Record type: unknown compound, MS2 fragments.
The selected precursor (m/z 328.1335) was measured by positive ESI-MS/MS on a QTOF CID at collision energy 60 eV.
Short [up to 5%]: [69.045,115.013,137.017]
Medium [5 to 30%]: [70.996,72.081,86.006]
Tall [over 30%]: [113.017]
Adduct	[M+H]+
Formula	C14H21N3O4S
Smiles	CCOC(=O)Cc1csc(NC(=O)C(NC(C)=O)C(C)C)n1
